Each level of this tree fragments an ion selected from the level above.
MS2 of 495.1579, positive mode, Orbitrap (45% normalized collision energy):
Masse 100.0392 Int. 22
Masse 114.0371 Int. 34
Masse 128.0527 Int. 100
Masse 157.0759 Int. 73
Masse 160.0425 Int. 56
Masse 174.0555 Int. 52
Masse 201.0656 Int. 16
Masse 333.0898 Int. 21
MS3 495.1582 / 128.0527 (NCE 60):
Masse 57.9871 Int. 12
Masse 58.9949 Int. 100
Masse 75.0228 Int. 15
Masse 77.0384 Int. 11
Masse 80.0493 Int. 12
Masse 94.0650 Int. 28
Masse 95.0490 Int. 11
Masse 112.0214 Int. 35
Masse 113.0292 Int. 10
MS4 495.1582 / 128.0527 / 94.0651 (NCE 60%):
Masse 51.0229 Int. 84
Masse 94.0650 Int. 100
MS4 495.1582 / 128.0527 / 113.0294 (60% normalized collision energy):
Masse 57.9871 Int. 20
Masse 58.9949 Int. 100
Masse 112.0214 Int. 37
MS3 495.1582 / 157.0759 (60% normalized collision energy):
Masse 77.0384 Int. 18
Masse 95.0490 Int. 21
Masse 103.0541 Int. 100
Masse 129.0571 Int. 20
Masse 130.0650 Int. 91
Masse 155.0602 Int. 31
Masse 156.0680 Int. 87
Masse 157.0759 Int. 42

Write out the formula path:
C26H27N2O6S+, minus C20H17NO6 gives C6H10NS+, minus H2S gives C6H8N+
C26H27N2O6S+, minus C20H17NO6 gives C6H10NS+, minus CH3 gives C5H7NS+
C26H27N2O6S+, minus C16H18O6S gives C10H9N2+
Adduct	[M+H]+
Formula	C26H26N2O6S
Smiles	CC1(C)SC2C(NC(=O)C(C(=O)Oc3ccc4c(c3)CCC4)c3ccccc3)C(=O)N2C1C(=O)O
Name	Carindacillin
